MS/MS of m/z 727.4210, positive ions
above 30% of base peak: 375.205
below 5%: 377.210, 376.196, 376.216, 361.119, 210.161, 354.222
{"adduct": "[2M+Na]+", "formula": "C22H28N2O2", "fragments": "375.205 C22H28N2NaO2+", "instrument": "Bruker timsTOF Pro 2", "collision_energy": "stepped 20/40/60 eV"}
